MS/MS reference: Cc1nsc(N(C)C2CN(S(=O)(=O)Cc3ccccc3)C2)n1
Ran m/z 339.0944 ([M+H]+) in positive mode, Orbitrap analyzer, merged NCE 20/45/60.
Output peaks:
strong (>30%): 91.054 [C7H7+] 154.043 [C6H8N3S+] 155.051 [C6H9N3S+] 339.094 [C14H19N4O2S2+]
medium (5-30%): 56.049 [C3H6N+] 113.017 [C4H5N2S+] 114.025 [C4H6N2S+] 164.028 [C7H6N3S+] 190.043 231.037 [C7H11N4OS2+]
weak (<5%): 55.042 [C3H5N+] 102.001 [C3H4NOS+] 129.035 [C4H7N3S+] 148.043 [C5H10NO2S+] 175.032 [C9H7N2S+] 176.028 183.070 [C7H11N4S+] 191.051
